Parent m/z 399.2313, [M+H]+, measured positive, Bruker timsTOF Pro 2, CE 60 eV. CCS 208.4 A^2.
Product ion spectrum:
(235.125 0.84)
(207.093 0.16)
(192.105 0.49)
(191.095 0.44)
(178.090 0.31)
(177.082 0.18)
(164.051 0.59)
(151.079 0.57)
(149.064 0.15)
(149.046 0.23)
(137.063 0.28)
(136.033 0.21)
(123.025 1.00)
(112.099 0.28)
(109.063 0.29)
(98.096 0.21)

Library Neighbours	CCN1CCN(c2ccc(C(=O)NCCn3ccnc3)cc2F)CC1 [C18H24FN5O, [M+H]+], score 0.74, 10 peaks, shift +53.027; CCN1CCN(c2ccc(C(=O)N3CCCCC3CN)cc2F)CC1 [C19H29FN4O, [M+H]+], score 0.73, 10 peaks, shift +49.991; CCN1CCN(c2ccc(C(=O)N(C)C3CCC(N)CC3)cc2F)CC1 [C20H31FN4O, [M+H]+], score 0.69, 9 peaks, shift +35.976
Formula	C21H27FN6O
Name	4-(4-ethylpiperazin-1-yl)-3-fluoro-N-[4-(pyrrolidin-1-yl)pyrimidin-5-yl]benzamide
Smiles	CCN1CCN(c2ccc(C(=O)Nc3cncnc3N3CCCC3)cc2F)CC1
